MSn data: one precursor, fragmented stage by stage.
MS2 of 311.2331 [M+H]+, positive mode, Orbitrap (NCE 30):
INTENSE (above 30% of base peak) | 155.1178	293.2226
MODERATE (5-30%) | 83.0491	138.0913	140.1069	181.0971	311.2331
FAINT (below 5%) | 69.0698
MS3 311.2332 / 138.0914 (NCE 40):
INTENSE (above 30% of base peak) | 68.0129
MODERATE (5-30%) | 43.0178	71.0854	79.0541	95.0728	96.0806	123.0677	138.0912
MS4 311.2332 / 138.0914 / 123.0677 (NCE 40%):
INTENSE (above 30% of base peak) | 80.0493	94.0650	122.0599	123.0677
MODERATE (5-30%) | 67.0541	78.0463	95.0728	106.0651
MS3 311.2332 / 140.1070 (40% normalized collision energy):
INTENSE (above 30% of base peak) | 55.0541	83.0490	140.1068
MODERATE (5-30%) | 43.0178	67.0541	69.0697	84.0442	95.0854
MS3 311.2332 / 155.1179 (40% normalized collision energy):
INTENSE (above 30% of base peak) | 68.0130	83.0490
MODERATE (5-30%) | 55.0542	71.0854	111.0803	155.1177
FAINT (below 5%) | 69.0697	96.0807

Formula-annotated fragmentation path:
C17H31N2O3+, minus C9H19NO2 gives C8H12NO+, minus CH3 gives C7H9NO+
C17H31N2O3+, minus C9H17NO2 gives C8H14NO+
C17H31N2O3+, minus C9H16O2 gives C8H15N2O+
Formula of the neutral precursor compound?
C17H30N2O3
Best-matching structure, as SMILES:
CCCCCC(O)CCC(=O)NNC1=CC(=O)CC(C)(C)C1
